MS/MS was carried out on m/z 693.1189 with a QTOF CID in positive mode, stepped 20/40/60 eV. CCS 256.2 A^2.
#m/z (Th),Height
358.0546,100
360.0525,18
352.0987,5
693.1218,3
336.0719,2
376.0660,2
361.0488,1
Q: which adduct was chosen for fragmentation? [2M+Na]+. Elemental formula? C16H17NO3S2. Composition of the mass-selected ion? C32H34N2NaO6S4+. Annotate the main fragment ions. 358.0546 C16H17NNaO3S2+.
